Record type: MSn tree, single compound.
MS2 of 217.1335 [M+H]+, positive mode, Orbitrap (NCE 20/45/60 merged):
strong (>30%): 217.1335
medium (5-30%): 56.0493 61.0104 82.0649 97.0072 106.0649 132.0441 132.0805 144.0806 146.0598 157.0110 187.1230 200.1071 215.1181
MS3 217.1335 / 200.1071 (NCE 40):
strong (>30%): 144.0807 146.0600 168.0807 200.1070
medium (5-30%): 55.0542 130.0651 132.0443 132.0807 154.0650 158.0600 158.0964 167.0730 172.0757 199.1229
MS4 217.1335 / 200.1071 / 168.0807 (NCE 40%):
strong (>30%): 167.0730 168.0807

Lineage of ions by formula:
C13H17N2O+, minus H3N gives C13H14NO+, minus CH4O gives C12H10N+
1. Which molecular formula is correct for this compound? C13H16N2O
2. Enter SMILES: O=C1Nc2ccccc2CC12CCNCC2
